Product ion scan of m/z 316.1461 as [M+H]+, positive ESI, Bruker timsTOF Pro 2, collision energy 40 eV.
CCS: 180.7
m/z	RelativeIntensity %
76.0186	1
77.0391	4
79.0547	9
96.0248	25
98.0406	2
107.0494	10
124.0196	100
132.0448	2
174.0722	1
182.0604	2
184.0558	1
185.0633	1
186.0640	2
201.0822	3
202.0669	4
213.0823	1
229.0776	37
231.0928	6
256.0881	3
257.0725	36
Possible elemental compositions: C10H18FN9S (-0.5 ppm), C12H21F4N3S (-1.3 ppm), C17H18FN3O2 (+1.6 ppm), C14H22FN3O2S (-9.1 ppm); 34 CHNOPSFCl formulas within 10 ppm. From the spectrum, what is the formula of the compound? C17H18FN3O2. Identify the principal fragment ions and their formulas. 257.0725 C14H10FN2O2+, 229.0776 C13H10FN2O+, 124.0196 C6H3FNO+. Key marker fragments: 77.0391 = phenyl. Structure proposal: Cc1ccc(NC(=O)c2cncc(F)c2)cc1C(=O)NC(C)C. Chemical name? 5-fluoro-N-{4-methyl-3-[(propan-2-yl)carbamoyl]phenyl}pyridine-3-carboxamide.
